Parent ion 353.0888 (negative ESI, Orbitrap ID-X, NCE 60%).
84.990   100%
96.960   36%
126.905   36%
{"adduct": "[M+Cl]-", "candidate_formulas": "C14H17F3N2O3 (+0.9 ppm), C9H15FN8O4 (-2.0 ppm), C11H18F4N2O4 (-2.7 ppm), C9H18ClF3N6O (+3.5 ppm), C19H23ClS (-4.7 ppm); 29 CHNOPSFCl formulas within 5 ppm", "formula": "C14H17F3N2O3", "smiles": "CC1(O)CCN(C(=O)Nc2ccc(OC(F)(F)F)cc2)CC1"}
